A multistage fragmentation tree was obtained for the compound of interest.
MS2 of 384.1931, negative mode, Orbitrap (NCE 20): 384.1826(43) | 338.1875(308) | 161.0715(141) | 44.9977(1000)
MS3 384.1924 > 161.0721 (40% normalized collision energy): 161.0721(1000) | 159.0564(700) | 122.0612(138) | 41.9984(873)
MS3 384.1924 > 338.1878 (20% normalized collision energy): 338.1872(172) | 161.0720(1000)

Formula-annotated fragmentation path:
C21H26N3O4- -(C12H17NO3)-> C9H9N2O-
C21H26N3O4- -(CH2O2)-> C20H24N3O2-
How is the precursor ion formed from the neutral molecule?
[M+HCOO]-
What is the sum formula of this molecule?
C20H25N3O2
Molecular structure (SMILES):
O=C(Nc1ccc2c(c1)C(=O)NCC2)NC1CC2CC1C1CCCC21
